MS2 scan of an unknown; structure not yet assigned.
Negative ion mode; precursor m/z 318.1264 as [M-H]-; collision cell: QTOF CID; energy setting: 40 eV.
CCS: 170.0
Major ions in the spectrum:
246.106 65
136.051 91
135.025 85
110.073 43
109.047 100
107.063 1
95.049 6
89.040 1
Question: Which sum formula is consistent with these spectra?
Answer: C16H18FN3O3
Question: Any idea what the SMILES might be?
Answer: Cc1nn(CCC(=O)O)c(C)c1NC(=O)Cc1cccc(F)c1
